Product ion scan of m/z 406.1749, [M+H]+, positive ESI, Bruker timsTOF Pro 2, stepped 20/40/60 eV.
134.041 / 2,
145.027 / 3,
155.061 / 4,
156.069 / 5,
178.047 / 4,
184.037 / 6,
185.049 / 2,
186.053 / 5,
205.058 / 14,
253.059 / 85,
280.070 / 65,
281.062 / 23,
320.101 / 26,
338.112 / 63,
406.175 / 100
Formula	C21H22F3N3O2
Smiles	C=CCN(C(=O)c1nn(-c2ccccc2C(F)(F)F)c(C)cc1=O)C1CCCC1
